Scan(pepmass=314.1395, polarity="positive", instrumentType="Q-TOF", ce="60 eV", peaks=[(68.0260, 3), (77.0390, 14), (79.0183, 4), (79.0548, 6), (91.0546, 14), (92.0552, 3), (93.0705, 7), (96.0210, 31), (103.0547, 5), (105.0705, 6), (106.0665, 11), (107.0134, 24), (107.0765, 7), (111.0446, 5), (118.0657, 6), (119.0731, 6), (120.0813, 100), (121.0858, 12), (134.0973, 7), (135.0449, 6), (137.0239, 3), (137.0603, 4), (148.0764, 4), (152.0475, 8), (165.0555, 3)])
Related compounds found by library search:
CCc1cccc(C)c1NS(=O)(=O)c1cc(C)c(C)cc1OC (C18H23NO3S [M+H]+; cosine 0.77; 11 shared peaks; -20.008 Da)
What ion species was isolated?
[M+H]+
What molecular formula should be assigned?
C18H19NO4
Any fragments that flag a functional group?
77.0390 = phenyl
Inferred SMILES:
Cc1ccc(NC(=O)COc2ccc3c(c2)OCCO3)c(C)c1
Exam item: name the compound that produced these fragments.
2-(2,3-dihydro-1,4-benzodioxin-6-yloxy)-N-(2,4-dimethylphenyl)acetamide
